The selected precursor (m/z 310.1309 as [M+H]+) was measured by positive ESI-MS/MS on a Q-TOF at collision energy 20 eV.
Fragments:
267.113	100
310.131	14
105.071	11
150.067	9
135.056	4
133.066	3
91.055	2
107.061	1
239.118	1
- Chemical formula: C16H15N5O2
- Enter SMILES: O=C(CCc1ccccc1)Nc1ccc(-n2nn[nH]c2=O)cc1
